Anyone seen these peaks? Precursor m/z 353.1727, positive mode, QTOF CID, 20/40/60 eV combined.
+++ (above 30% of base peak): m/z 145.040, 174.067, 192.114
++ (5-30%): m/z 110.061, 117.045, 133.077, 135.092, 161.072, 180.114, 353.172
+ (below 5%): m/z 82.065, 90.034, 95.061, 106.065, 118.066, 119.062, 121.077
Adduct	[M+H]+
Neutral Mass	352.1648
Precursor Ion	C18H21N6O2+
Fragments	192.114 C10H14N3O+, 174.067 C9H8N3O+, 161.072 C9H9N2O+, 145.040 C8H5N2O+, 135.092 C8H11N2+, 133.077 C8H9N2+, 117.045 C7H5N2+, 110.061 C6H8NO+
Formula	C18H20N6O2
Rdbe	12
Smiles	CN1C(=O)CC(CNC(=O)c2cccc3[nH]cnc23)C1c1cnn(C)c1
